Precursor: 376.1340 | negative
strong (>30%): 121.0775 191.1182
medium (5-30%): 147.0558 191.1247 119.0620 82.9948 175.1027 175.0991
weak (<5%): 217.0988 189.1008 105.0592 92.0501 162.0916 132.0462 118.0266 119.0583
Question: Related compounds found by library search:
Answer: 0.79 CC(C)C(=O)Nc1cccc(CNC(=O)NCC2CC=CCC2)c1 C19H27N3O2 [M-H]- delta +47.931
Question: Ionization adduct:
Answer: [M+HCOO]-
Question: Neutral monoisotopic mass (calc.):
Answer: 331.1354
Question: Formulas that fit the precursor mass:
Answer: C17H21N3O2S (+1.1 ppm), C9H25N5O4S2 (+3.0 ppm), C14H19F2N3O4 (+4.3 ppm); 53 CHNOPSFCl formulas within 10 ppm
Question: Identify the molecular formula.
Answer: C17H21N3O2S
Question: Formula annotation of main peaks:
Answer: 191.1182 C11H15N2O-, 147.0558 C8H7N2O-, 121.0775 C7H9N2-
Question: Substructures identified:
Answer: amide; urea; benzene ring; thiophene
Question: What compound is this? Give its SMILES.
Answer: O=C(CCC)Nc1cccc(CNC(=O)NCc2cccs2)c1
Question: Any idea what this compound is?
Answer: N-{3-[({[(thiophen-2-yl)methyl]carbamoyl}amino)methyl]phenyl}butanamide
Question: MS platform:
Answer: Bruker timsTOF Pro 2
Question: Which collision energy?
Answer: 60 eV
Question: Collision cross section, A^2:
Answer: 192.4
